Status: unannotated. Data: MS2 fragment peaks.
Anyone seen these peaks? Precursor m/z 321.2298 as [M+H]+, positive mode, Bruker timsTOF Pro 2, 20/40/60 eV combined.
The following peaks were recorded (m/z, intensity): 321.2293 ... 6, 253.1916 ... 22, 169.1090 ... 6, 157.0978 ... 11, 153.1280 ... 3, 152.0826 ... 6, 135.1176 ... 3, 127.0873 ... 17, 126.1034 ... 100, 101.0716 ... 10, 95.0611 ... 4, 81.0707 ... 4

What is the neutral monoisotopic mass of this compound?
320.2212
Molecular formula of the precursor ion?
C17H29N4O2+
List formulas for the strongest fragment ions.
253.1916 C14H25N2O2+, 127.0873 C6H11N2O+, 126.1034 C6H12N3+
Can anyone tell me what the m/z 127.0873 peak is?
C6H11N2O+
Single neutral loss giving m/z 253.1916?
C3H4N2
Determine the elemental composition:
C17H28N4O2
Index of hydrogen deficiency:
6
Which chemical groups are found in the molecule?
urea; pyrazole
Assigned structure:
CN(CCn1cccn1)C(=O)NC1CCOC2(CCCCC2)C1
